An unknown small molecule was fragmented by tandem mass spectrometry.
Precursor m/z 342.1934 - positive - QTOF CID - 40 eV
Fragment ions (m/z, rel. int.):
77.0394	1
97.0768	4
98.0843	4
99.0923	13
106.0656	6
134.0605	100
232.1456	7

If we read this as [M+H]+, the neutral should be 342.1934 - 1.0073 = 341.1861 Da.
formula_candidates=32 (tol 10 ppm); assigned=C18H23N5O2; error=+2.8 ppm; rdbe=10
Going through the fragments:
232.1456 C13H18N3O+, loss of C5H6N2O
134.0605 C8H8NO+, loss of C10H16N4O
106.0656 C7H8N+, loss of C11H16N4O2
99.0923 C5H11N2+, loss of C13H13N3O2
98.0843 C5H10N2+, loss of C13H14N3O2
97.0768 C5H9N2+, loss of C13H15N3O2
Pieces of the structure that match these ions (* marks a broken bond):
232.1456 *C1CN(C(=O)Cc2ccncc2C)CCN1C
134.0605 *C(=O)Cc1ccncc1C
106.0656 *Cc1ccncc1C
99.0923 *C1CN(*)CCN1C
The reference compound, Cc1cnccc1CC(=O)N1CCN(C)C(c2nc(C3CC3)no2)C1, has the formula C18H23N5O2.
